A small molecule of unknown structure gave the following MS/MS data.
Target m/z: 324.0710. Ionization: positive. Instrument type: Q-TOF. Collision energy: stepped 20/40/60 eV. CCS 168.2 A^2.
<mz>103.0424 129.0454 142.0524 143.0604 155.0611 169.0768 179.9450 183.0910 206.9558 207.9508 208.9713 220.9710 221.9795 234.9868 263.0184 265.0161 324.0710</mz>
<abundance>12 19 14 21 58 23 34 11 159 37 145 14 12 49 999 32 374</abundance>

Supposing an [M+H]+ ion, M works out to 324.0710 - 1.0073 = 323.0637 Da.
Allowing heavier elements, C14H18BrN3O fits at +1.2 ppm (RDBE 7).
Observed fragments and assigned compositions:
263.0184 C12H12BrN2+, loss of C2H7NO
234.9868 C10H8BrN2+, loss of C4H11NO
208.9713 C8H6BrN2+, loss of C6H13NO
206.9558 C8H4BrN2+, loss of C6H15NO
155.0611 C10H7N2+, loss of C4H12BrNO
Rough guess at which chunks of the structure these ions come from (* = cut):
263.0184 *C1CCN(c2ccc(C#N)cc2Br)CC1
Annotation: N#Cc1ccc(N2CCC(NCCO)CC2)c(Br)c1, C14H18BrN3O
